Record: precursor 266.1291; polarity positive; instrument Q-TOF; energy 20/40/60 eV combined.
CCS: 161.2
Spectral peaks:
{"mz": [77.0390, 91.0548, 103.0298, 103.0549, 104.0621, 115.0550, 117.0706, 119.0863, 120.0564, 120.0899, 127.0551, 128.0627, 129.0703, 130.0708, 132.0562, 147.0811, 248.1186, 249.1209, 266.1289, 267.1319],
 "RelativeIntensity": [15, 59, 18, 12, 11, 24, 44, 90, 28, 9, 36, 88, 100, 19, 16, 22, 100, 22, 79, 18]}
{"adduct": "[M+H]+", "formula": "C16H15N3O", "smiles": "c1cc(C#N)nc(N2CCc3ccccc3C2CO)c1"}
